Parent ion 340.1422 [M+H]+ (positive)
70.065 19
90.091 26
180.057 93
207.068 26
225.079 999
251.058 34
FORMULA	C16H22ClN3O3
PRECURSOR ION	C16H23ClN3O3+
GROUPS	lactam, alcohol, urea, benzene ring, aryl chloride
NAME	1-[1-(2-chlorophenyl)-2-oxopiperidin-3-yl]-3-[(2R)-1-hydroxybutan-2-yl]urea
SMILES	CCC(CO)NC(=O)NC1CCCN(c2ccccc2Cl)C1=O
INSTRUMENT	Orbitrap ID-X
COLLISION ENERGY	20% (normalized)
